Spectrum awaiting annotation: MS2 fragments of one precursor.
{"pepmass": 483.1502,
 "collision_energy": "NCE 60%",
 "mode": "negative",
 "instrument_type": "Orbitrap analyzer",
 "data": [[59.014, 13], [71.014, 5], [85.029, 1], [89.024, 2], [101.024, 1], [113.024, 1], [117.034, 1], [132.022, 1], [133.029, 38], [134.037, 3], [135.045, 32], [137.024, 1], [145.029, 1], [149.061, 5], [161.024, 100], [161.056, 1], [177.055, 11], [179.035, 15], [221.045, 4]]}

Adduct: [M-H]-
Neutral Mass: 484.1581
Formula: C22H28O12
Rdbe: 9
Class: Hydroxycinnamic acids and derivatives
Smiles: CC(COC1OC(COC(=O)C=Cc2ccc(O)c(O)c2)C(O)C(O)C1O)C1(O)COC(=O)C1
